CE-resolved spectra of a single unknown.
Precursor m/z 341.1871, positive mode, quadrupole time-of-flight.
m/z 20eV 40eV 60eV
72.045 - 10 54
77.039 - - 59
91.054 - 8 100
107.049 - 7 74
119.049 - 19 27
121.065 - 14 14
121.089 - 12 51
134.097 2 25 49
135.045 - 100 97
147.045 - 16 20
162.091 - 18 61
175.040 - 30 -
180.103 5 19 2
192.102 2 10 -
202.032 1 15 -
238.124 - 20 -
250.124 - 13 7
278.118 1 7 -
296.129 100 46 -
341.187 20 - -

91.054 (C7H7+) becomes the base peak at high energy, while 296.129 (C18H18NO3+) holds that role at low energy.
1. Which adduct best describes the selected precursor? [M+H]+
2. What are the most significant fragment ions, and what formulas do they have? 296.129 C18H18NO3+, 250.124 C17H16NO+, 238.124 C16H16NO+, 192.102 C11H14NO2+, 180.103 C10H14NO2+, 175.040 C10H7O3+, 162.091 C10H12NO+, 147.045 C9H7O2+
3. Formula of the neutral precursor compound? C20H24N2O3
4. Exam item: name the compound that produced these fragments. 3-{[(3,5-dimethylphenyl)carbamoyl]methoxy}-N,N,4-trimethylbenzamide
5. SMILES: Cc1cc(C)cc(NC(=O)COc2cc(C(=O)N(C)C)ccc2C)c1
